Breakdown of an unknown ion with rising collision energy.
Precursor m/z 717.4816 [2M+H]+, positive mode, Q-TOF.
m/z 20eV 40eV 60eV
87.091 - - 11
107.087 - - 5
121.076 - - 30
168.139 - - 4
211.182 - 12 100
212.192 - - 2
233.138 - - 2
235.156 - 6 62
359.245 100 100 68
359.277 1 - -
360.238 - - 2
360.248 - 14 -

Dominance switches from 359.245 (C20H31N4O2+) to 211.182 (C12H23N2O+) across the collision energy range.
1. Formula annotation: C20H30N4O2
2. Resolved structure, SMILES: O=C(CCC1CCCC1)N1CCN(C(=O)C2CCc3[nH]ncc3C2)CC1
